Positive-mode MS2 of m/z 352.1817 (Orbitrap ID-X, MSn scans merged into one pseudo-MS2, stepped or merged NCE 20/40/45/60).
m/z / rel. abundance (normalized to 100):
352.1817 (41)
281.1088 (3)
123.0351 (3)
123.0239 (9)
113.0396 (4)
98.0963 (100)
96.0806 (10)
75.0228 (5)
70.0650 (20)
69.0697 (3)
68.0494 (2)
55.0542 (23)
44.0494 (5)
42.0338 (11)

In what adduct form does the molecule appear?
[M+H]+
What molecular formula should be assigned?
C21H22FN3O
Annotated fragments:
123.0239 C7H4FO+; 98.0963 C6H12N+; 96.0806 C6H10N+; 75.0228 C6H3+; 70.0650 C4H8N+; 55.0542 C4H7+; 44.0494 C2H6N+; 42.0338 C2H4N+
What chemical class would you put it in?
Indoles
Structure, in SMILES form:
CN1CCC(c2c[nH]c3ccc(NC(=O)c4ccc(F)cc4)cc23)CC1
